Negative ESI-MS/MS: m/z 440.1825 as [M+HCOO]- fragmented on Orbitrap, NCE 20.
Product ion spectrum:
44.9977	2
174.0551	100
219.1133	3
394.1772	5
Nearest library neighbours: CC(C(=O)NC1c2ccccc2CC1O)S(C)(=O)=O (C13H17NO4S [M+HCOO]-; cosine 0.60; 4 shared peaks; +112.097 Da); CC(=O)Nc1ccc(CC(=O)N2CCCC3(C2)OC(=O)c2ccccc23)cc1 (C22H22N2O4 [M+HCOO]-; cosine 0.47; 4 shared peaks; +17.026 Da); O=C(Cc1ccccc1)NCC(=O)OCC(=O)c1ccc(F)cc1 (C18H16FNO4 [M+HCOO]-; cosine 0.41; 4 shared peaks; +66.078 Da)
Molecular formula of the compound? C22H25N3O4
Top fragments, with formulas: 394.1772 C22H24N3O4-
Losses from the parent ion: CH2O2 (formic acid from the adduct) to 394.1772
Detected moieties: amide; alcohol; methoxy; urea; benzene ring; pyrrolidine
Structure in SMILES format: COc1ccc(C(=O)N2CCCC2)cc1NC(=O)NC1c2ccccc2CC1O
